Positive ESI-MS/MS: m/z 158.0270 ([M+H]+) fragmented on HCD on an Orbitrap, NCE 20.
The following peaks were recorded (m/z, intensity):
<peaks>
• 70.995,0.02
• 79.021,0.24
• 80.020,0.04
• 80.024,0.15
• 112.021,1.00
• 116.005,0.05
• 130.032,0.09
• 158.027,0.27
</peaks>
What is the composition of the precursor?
C6H8NO2S+
Which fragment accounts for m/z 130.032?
C5H8NOS+
Mass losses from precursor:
CO (carbon monoxide) to 130.032; CH2O2 (formic acid (or H2O + CO)) to 112.021
From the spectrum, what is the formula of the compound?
C6H7NO2S
Report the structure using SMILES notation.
Cc1nc(CC(=O)O)cs1
